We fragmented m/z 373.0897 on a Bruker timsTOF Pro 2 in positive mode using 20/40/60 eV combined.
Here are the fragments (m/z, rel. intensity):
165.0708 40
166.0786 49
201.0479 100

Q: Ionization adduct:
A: [M+H]+
Q: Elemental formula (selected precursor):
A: C18H18ClN4OS+
Q: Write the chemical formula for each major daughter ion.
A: 166.0786 C13H10+; 165.0708 C13H9+
Q: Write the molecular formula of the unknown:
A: C18H17ClN4OS
Q: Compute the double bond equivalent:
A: 12
Q: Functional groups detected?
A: amide, thioether, benzene ring, aryl chloride
Q: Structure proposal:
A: Cn1cnnc1SCC(=O)NC(c1ccccc1)c1ccc(Cl)cc1
